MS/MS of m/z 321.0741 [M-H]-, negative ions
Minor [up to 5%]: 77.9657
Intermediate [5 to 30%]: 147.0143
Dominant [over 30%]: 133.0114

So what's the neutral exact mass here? 322.0810
MolecularFormula: C15H18N2O2S2
Write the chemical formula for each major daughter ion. 133.0114 C8H5S-
Going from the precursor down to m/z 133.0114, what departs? C7H12N2O2S
Which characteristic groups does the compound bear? secondary amine; sulfonamide; benzene ring; pyrrolidine; thiophene
Translate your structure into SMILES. O=S(=O)(NC12CCCC1CNC2)c1cc2ccccc2s1
Instrument: Bruker timsTOF Pro 2
Collision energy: 60 eV
Collision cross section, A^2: 173.2
